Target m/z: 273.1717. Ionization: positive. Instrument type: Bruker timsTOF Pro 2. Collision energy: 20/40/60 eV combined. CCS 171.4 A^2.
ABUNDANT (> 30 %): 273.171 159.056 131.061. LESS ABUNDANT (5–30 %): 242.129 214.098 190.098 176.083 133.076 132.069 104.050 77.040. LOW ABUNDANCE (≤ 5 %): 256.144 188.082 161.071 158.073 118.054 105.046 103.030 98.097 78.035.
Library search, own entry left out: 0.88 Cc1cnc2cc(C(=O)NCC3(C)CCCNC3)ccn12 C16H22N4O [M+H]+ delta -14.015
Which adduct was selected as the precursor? [M+H]+
Theoretical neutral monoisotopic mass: 272.1637
Which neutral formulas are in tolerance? C7H22ClFN8 (+1.6 ppm), C15H20N4O (+2.6 ppm), C13H25N2O2P (-3.5 ppm), C15H28S2 (+4.3 ppm), C14H24O5 (+7.5 ppm); 11 CHNOPSFCl formulas within 10 ppm
Which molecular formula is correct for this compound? C15H20N4O
Annotate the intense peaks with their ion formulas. 242.129 C14H16N3O+; 159.056 C9H7N2O+; 131.061 C8H7N2+
Give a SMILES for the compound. n12ccc(C(=O)N(C)C3(CN)CCC3)cc1nc(C)c2
